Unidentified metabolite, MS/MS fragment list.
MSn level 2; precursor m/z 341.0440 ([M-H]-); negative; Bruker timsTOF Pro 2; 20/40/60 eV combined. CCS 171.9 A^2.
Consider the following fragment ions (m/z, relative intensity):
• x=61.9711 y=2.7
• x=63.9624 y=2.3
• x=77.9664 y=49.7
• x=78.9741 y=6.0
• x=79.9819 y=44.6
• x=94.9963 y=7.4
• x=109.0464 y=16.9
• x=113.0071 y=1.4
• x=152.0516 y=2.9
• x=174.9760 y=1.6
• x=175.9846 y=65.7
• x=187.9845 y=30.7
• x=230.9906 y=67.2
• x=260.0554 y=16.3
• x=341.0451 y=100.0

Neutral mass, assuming [M-H]-: 341.0440 + 1.0073 = 342.0513 Da.
A 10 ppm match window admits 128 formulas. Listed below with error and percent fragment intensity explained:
C14H15FN2O3S2 +1.4 ppm, 100%
C11H16F2N2O4S2 -2.0 ppm, 100%
C9H10F4N6O2S -2.7 ppm, 100%
The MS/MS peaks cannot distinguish C14H15FN2O3S2 from C11H16F2N2O4S2. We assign C14H15FN2O3S2 (+1.4 ppm error, RDBE 8).
Reading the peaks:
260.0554 C14H11FNOS-, loss of H3NO2S
230.9906 C7H7N2O3S2-, loss of C7H7F
187.9845 C6H6NO2S2-, loss of C8H8FNO
175.9846 C5H6NO2S2-, loss of C9H8FNO
109.0464 C7H6F-, loss of C7H8N2O3S2
79.9819 H2NO2S-, loss of C14H12FNOS
77.9664 NO2S-, loss of C14H14FNOS
Substructures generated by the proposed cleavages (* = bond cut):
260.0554 *c1ccc(CCNC(=O)Cc2cccc(F)c2)s1
230.9906 *C(=O)NCCc1ccc(S(N)(=O)=O)s1
187.9845 *CCc1ccc(S(N)(=O)=O)s1
175.9846 *Cc1ccc(S(N)(=O)=O)s1
Answer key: 2-(3-fluorophenyl)-N-[2-(5-sulfamoylthiophen-2-yl)ethyl]acetamide (C14H15FN2O3S2); SMILES O=S(N)(=O)c1ccc(CCNC(=O)Cc2cccc(F)c2)s1
Isomers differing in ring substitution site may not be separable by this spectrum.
